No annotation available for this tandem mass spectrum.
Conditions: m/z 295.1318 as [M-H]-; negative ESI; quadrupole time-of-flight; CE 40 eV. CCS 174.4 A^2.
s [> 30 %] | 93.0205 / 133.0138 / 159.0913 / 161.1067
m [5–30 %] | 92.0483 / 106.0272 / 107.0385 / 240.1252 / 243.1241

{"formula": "C15H16N6O", "smiles": "N#Cc1ncn(CC(=O)N2CCC(c3ccncc3)CC2)n1"}
